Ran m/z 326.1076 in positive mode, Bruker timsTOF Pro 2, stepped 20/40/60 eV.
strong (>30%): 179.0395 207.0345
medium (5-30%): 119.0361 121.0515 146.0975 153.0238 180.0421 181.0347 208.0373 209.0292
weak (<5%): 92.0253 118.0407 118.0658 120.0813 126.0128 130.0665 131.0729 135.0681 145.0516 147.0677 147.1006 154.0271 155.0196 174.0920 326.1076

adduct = [M+H]+
formula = C16H15N5OS
smiles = CC(Sc1ncnc2[nH]cnc12)C(=O)N1CCc2ccccc21
name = 1-(2,3-dihydro-1H-indol-1-yl)-2-(9H-purin-6-ylsulfanyl)propan-1-one
